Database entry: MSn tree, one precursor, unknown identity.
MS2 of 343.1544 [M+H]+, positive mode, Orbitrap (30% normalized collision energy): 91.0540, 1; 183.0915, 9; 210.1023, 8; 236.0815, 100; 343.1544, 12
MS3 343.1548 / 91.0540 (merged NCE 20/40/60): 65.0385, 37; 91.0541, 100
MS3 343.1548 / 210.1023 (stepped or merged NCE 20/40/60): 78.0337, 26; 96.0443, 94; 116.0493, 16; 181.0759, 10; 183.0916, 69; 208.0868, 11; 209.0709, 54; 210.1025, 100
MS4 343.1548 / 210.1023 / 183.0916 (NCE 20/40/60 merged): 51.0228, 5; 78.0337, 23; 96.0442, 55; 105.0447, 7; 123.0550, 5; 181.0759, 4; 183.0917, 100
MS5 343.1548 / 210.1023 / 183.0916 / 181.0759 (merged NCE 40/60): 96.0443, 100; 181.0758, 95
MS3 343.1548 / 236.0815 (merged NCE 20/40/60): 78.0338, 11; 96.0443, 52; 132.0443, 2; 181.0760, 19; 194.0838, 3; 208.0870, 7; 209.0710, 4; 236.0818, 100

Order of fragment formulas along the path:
C21H19N4O+, minus C14H12N4O gives C7H7+
C21H19N4O+, minus C8H7NO gives C13H12N3+, minus CHN gives C12H11N2+, minus H2 gives C12H9N2+
C21H19N4O+, minus C7H9N gives C14H10N3O+
formula: C21H18N4O
name: 1-BENZYL-3-{2-PHENYLIMIDAZO[1,2-A]PYRIDIN-3-YL}UREA
smiles: O=C(NCc1ccccc1)Nc1c(-c2ccccc2)nc2ccccn12
